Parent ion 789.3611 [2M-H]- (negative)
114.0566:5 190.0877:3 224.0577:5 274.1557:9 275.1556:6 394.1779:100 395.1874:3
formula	C22H25N3O4
fragments	394.1779 C22H24N3O4-; 274.1557 C15H20N3O2-; 190.0877 C11H12NO2-
smiles	C(NC(=O)C1CCCN1C(=O)c1ccccc1O)c1ccc(OCC2CC2)nc1
instrument	Bruker timsTOF Pro 2
collision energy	stepped 20/40/60 eV
